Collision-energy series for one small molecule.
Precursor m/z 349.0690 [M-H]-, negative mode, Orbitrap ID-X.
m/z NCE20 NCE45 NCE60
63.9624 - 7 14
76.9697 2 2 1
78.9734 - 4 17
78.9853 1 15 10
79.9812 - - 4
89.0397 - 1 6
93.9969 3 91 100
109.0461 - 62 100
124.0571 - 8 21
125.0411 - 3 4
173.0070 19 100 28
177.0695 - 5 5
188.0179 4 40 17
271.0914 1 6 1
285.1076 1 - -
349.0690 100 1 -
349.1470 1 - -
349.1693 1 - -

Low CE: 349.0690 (C13H18FN2O4S2-) most intense. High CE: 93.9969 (CH4NO2S-) most intense.
Major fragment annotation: 109.0461 C7H6F-; 93.9969 CH4NO2S-; 78.9853 CH3O2S-; 78.9734 HNO2S-; 63.9624 O2S-
Elemental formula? C13H19FN2O4S2
Structural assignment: Cc1ccc(S(=O)(=O)N2CCCC(NS(C)(=O)=O)C2)cc1F
